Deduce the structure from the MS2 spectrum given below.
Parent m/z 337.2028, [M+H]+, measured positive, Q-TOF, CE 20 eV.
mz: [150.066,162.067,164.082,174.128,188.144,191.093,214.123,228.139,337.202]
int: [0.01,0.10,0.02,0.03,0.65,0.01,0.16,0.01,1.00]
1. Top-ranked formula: C20H24N4O
2. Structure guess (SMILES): CC(C)c1cccc2c1CCN(Cc1cc(-c3cnn(C)c3)no1)C2
